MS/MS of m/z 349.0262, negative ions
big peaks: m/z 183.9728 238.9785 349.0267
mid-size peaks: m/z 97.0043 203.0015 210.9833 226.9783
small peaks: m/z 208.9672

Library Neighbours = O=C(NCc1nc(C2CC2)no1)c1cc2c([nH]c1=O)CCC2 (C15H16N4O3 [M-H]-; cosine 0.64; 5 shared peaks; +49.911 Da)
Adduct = [M-H]-
Neutral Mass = 350.0337
Candidate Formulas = C15H12Cl2N4O2 (-0.7 ppm), C18H7FN2O5 (-1.2 ppm), C16H6F4N2O3 (+5.8 ppm); 140 CHNOPSFCl formulas within 10 ppm
Formula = C15H12Cl2N4O2
Fragments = 238.9785 C10H5Cl2N2O-; 226.9783 C9H5Cl2N2O-; 183.9728 C8H4Cl2N-
Smiles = O=C(NCc1nc(C2CC2)no1)c1[nH]c2ccc(Cl)cc2c1Cl
Instrument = Bruker timsTOF Pro 2
Collision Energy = 20 eV
Ccs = 184.3
